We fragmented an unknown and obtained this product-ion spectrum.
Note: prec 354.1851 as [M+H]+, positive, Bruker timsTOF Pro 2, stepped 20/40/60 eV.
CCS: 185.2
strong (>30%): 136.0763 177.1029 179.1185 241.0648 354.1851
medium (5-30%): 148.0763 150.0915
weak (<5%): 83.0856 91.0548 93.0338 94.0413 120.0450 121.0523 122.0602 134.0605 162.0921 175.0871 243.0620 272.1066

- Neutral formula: C17H27N3O3S
- Molecular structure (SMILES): CN(C1CCCCC1)S(=O)(=O)N1CCN(c2cccc(O)c2)CC1
